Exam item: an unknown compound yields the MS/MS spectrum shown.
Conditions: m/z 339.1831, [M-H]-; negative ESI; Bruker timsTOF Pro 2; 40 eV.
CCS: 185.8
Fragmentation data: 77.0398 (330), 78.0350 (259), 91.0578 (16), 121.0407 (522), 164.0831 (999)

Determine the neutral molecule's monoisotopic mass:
340.1899
PRECURSOR_FORMULA:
C19H23N4O2-
Elemental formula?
C19H24N4O2
Which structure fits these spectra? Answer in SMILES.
c1ccncc1C(=O)NCCNC(=O)N(Cc1ccccc1)C(C)C
